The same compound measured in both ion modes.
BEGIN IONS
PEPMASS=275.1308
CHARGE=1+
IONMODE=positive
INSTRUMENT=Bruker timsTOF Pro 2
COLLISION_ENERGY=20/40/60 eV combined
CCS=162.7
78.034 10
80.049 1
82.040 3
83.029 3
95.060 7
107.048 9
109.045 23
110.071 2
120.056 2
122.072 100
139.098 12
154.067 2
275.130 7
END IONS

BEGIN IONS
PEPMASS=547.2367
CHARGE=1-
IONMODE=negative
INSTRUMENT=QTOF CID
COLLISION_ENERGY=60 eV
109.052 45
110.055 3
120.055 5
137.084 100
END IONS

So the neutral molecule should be 274.1235 from 275.1308 as [M+H]+; 274.1220 from 547.2367 as [2M-H]-.
Molecular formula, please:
C14H15FN4O
Major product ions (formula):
from the [2M-H]- precursor, 137.084 C6H9N4-; 120.055 C6H6N3-; 109.052 C4H5N4-
Any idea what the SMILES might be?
O=C(Cc1ccc(F)cc1)NC1(c2nnc[nH]2)CCC1
